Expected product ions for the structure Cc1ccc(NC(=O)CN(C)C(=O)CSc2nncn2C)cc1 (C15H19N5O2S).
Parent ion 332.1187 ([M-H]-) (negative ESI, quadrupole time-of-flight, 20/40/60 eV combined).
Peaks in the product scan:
peak_mz:114.0136, i:100;
peak_mz:177.1023, i:63;
peak_mz:106.0656, i:45;
peak_mz:104.0508, i:4
CCS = 190.2
